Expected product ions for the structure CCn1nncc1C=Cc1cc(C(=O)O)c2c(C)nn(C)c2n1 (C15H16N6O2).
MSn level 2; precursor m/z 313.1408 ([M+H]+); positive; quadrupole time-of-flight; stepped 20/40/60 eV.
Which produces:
# DOMINANT [> 30 %]
313.1417 [C15H17N6O2+]
# INTERMEDIATE [5–30 %]
184.0883 [C11H10N3+], 185.0933, 211.0986, 256.0963
# MINOR [≤ 5 %]
116.0508, 169.0714, 170.0732 [C10H8N3+], 171.0800, 186.1029, 228.0781, 230.0933, 255.0896, 257.1032, 285.1140 [C13H13N6O2+]
